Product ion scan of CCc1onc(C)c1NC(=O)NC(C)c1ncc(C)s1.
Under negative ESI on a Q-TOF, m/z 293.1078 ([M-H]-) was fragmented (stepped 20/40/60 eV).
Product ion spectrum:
84.047; 95 | 98.007; 100 | 125.035; 8 | 125.073; 10 | 126.046; 13 | 252.082; 78 | 253.080; 8 | 264.068; 14
CCS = 172.9
